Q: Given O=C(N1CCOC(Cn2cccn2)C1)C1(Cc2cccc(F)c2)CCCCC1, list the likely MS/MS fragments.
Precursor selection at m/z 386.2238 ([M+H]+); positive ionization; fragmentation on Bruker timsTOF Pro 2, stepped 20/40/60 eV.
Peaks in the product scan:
m/z 109.0454, Int. 100 C7H6F+
m/z 191.1240, Int. 73 C13H16F+
m/z 386.2246, Int. 26 C22H29FN3O2+
m/z 123.0611, Int. 24 C8H8F+
m/z 135.0612, Int. 8 C9H8F+
m/z 168.1139, Int. 5
m/z 95.0861, Int. 5 C7H11+
m/z 103.0550, Int. 3
